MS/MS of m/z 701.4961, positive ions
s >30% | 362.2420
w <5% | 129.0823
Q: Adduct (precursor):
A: [2M+Na]+
Q: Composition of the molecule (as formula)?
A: C18H33N3O3
Q: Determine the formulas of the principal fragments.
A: 362.2420 C18H33N3NaO3+
Q: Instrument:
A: Bruker timsTOF Pro 2
Q: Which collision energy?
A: stepped 20/60 eV
Q: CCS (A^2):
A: 269.0
